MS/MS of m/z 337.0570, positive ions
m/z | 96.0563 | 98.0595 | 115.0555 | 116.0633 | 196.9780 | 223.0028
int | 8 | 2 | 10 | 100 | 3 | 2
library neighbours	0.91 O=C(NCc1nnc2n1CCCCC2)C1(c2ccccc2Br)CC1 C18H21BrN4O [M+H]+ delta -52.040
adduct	[M+H]+
candidate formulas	C11H11F3N4O3S (-2.0 ppm), C16H16O4S2 (+2.2 ppm), C11H17ClN4O2S2 (+4.7 ppm), C9H13FN6O3S2 (+6.7 ppm), C10H13ClN4O7 (+7.3 ppm); 113 CHNOPSFCl formulas within 10 ppm
formula	C11H11F3N4O3S
smiles	Cc1nn[nH]c1NS(=O)(=O)c1ccc(OCC(F)(F)F)cc1
name	N-(4-methyl-1H-1,2,3-triazol-5-yl)-4-(2,2,2-trifluoroethoxy)benzene-1-sulfonamide
instrument	Bruker timsTOF Pro 2
collision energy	40 eV
ccs	194.0
